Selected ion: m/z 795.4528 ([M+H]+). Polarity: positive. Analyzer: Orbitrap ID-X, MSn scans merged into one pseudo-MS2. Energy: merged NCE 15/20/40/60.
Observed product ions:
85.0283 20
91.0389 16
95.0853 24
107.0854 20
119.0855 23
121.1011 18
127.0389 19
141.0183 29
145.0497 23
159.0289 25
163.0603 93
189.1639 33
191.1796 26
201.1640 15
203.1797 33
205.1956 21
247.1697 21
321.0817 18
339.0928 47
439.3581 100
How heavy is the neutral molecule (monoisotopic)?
794.4453
Precursor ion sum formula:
C42H67O14+
Fragment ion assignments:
439.3581 C30H47O2+, 339.0928 C12H19O11+, 203.1797 C15H23+, 189.1639 C14H21+, 163.0603 C6H11O5+
Note: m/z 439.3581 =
C30H47O2+
Precursor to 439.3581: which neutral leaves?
C12H20O12
Candidate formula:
C42H66O14
Chemotaxonomic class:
Terpene glycosides
Groups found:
carboxylic acid, alcohol, glycoside
Title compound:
Calenduloside G
SMILES:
CC1(C)CCC2(C(=O)O)CCC3(C)C(=CCC4C5(C)CCC(OC6OC(C(=O)O)C(O)C(OC7OC(CO)C(O)C(O)C7O)C6O)C(C)(C)C5CCC43C)C2C1
Organism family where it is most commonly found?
Araliaceae
